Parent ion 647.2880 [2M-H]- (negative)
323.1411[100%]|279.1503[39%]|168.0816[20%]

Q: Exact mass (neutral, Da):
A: 324.1474
Q: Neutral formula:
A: C19H20N2O3
Q: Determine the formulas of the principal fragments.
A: 323.1411 C19H19N2O3-, 279.1503 C18H19N2O-, 168.0816 C12H10N-
Q: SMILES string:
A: Cc1nc(-c2ccccc2)ccc1C(=O)N1CCCC(C(=O)O)C1
Q: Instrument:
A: Bruker timsTOF Pro 2
Q: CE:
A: stepped 20/40/60 eV
Q: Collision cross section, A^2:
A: 239.5
